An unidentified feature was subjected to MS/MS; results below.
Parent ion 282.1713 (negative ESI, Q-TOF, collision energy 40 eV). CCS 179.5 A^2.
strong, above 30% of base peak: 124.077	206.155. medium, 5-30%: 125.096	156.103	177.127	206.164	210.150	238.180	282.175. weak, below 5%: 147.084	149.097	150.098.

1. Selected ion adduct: [M-H]-
2. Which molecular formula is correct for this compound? C15H25NO4
3. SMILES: COC1(C(=O)N2CCC(CC(=O)O)CC2)CCCCC1
